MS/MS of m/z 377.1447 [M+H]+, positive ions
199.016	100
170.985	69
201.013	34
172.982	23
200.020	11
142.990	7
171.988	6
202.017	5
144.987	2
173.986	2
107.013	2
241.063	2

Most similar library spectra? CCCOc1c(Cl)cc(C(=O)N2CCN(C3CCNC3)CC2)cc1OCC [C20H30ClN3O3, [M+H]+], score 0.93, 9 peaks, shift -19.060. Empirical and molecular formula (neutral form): C17H23ClF2N2O3. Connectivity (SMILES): O(CCC)c1c(Cl)cc(C(=O)N2CCNCC2C(F)F)cc1OCC. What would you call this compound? 1-(3-chloro-5-ethoxy-4-propoxybenzoyl)-2-(difluoromethyl)piperazine. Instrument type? Bruker timsTOF Pro 2. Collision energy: 40 eV. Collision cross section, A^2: 196.9.
